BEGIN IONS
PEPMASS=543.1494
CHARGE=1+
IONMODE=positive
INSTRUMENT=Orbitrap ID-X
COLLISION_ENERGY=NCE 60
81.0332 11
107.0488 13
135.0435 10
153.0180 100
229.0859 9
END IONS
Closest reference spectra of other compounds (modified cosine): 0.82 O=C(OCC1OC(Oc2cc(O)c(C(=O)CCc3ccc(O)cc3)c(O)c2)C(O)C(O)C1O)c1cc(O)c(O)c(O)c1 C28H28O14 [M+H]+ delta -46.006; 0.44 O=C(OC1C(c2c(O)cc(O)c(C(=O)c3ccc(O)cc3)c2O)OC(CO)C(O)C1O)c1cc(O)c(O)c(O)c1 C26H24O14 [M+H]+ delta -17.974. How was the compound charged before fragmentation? [M+H]+. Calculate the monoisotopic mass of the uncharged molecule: 542.1424. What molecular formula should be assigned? C27H26O12. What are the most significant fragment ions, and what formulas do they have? 153.0180 C7H5O4+, 107.0488 C7H7O+, 81.0332 C5H5O+. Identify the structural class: Phenylpropanoids and polyketides / Stilbenes. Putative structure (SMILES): O=C(OCC1OC(Oc2ccc(C=Cc3cc(O)cc(O)c3)cc2)C(O)C(O)C1O)c1cc(O)c(O)c(O)c1. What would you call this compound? Resveratrol 4'-(6-galloylglucoside). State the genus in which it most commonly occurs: Rheum.
